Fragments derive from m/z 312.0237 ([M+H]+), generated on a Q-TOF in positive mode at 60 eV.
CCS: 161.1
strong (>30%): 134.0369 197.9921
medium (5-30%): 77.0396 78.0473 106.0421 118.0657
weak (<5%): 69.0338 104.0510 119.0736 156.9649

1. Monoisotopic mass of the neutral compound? 311.0157
2. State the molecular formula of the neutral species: C13H14BrNO3
3. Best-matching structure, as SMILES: CN(C(=O)C1CC1)C(C(=O)O)c1cccc(Br)c1
